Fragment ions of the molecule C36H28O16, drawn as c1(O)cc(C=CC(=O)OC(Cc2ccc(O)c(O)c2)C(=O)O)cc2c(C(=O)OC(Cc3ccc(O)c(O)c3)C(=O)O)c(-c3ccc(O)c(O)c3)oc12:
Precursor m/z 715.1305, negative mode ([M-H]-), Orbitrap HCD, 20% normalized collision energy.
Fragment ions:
- +++ (over 30%): 311.054 [C17H11O6-] / 535.086 [C27H19O12-]
- ++ (5 to 30%): 135.045 [C8H7O2-] / 179.034 [C9H7O4-] / 355.043 [C18H11O8-] / 491.096 [C26H19O10-]
- + (up to 5%): 517.077 [C27H17O11-] / 715.127 [C36H27O16-]
